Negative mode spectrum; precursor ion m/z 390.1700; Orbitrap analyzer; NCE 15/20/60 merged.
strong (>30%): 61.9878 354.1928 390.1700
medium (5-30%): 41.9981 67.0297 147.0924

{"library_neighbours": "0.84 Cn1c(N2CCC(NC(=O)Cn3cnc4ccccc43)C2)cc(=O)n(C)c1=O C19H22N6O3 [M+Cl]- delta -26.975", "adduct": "[M+Cl]-", "candidate_formulas": "C19H25N5O2 (-0.6 ppm), C11H29N7O4S (+1.2 ppm), C14H26ClN9 (+1.8 ppm), C16H34FNO2S2 (-2.5 ppm), C13H31Cl2N7 (-3.4 ppm); 15 CHNOPSFCl formulas within 5 ppm", "formula": "C19H25N5O2", "neutral_losses": "ClH (hydrogen chloride) to 354.1928", "groups": "amide; alcohol; pyrazole; pyrimidine", "smiles": "c1(C)nc(C2CC2)nc(C)c1C(=O)NC1CC(Cn2cccn2)CC1O"}
